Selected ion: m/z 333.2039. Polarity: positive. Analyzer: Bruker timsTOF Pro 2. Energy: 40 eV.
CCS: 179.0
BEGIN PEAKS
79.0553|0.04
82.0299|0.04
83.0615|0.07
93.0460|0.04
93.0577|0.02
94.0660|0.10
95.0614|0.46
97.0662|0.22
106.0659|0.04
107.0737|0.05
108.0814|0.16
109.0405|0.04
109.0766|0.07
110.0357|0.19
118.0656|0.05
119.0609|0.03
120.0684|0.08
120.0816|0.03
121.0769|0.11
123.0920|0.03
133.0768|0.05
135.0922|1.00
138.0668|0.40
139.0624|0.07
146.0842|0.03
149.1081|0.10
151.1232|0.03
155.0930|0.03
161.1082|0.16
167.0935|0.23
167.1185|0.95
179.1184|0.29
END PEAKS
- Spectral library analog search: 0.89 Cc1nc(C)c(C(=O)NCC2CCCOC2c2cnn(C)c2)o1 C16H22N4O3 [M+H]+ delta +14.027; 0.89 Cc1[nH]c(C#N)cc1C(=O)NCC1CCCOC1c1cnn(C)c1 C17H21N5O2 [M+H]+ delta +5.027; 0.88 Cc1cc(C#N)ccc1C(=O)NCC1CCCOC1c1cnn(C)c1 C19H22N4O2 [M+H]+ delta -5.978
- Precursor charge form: [M+H]+
- Give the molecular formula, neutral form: C16H24N6O2
- What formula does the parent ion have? C16H25N6O2+
- Which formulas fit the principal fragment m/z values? 179.1184 C10H15N2O+; 167.1185 C9H15N2O+; 167.0935 C7H11N4O+; 138.0668 C6H8N3O+; 135.0922 C8H11N2+; 110.0357 C4H4N3O+; 97.0662 C6H9O+; 95.0614 C5H7N2+
- Molecular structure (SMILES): CCn1nnc(C)c1C(=O)NCC1CCCOC1c1cnn(C)c1
